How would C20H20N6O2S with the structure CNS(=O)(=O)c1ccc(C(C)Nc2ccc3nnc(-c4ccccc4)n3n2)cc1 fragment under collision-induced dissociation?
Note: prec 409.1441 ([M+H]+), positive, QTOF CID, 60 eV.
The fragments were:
# above 30% of base peak
119.0734 [C8H9N+]	134.0971	212.0939 [C11H10N5+]
# 5-30%
81.0450	104.0498	118.0650 [C8H8N+]	184.0752	185.0816	197.0828 [C11H9N4+]	210.0785 [C11H8N5+]	211.0861	314.1403 [C19H16N5+]
Ion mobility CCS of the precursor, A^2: 193.2
